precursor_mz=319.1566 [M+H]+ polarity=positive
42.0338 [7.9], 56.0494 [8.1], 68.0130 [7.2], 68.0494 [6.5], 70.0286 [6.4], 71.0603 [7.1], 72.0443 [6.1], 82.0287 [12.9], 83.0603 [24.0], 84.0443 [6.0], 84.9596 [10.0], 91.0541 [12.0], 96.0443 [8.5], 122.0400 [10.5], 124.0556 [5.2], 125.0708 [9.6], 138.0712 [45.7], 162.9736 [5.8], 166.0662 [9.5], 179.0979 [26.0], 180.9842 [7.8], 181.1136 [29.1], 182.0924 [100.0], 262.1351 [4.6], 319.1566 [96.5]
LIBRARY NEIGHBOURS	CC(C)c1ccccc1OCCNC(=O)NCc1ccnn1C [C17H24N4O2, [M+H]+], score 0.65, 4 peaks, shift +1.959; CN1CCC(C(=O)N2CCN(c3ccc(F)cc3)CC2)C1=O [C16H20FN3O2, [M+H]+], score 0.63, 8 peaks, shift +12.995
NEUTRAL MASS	318.1492
CANDIDATE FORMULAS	C16H19FN4O2 (+0.4 ppm), C16H27FOS2 (+1.8 ppm), C11H19F5N4O (+4.5 ppm), C14H24FN2O3P (-4.8 ppm); 18 CHNOPSFCl formulas within 5 ppm
FORMULA	C16H19FN4O2
GROUPS	aniline nitrogen; benzene ring; piperazine; pyrimidine; aryl fluoride
SMILES	Cn1c(N2CCN(c3ccccc3F)CC2)cc(=O)n(C)c1=O
NAME	6-[4-(2-fluorophenyl)piperazin-1-yl]-1,3-dimethyl-1,2,3,4-tetrahydropyrimidine-2,4-dione
INSTRUMENT	Orbitrap ID-X, MSn scans merged into one pseudo-MS2
COLLISION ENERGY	merged NCE 20/40/45/60
